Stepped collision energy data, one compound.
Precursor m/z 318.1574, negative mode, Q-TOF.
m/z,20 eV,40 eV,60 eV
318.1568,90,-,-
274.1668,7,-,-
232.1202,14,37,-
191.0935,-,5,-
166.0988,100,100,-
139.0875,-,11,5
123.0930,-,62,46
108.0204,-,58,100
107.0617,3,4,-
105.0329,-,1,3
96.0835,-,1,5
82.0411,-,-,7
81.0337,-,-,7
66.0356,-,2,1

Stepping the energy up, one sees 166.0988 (C8H12N3O-) lose its lead to 108.0204 (C4H2N3O-).
ADDUCT	[M-H]-
FRAGMENTS	232.1202 C11H14N5O-; 166.0988 C8H12N3O-; 139.0875 C7H11N2O-; 123.0930 C7H11N2-; 108.0204 C4H2N3O-
FORMULA	C15H21N5O3
SMILES	CC(C)(C(=O)O)n1ccc(NC(=O)c2cnn(CC(C)C)c2)n1
